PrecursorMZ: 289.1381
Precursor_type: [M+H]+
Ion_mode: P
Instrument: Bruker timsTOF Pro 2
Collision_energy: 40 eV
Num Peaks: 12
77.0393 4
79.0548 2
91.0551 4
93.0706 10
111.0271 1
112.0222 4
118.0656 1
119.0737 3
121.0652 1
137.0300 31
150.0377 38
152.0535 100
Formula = C16H20N2OS
Groups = amide, thiazole
Smiles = Cc1csc(C(NC(=O)C2CC3C=CC2C3)C2CC2)n1
Name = N-[cyclopropyl(4-methyl-1,3-thiazol-2-yl)methyl]bicyclo[2.2.1]hept-5-ene-2-carboxamide
